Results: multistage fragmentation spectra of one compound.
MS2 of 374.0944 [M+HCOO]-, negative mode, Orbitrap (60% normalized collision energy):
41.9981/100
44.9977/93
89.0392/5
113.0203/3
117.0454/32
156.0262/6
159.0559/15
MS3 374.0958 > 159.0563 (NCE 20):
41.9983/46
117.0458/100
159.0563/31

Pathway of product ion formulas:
C18H14F2N3O4- -(C9H7F2NO3)-> C9H7N2O-
Formula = C17H13F2N3O2
Smiles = O=C(NCCc1nnc(-c2ccccc2)o1)c1ccc(F)c(F)c1
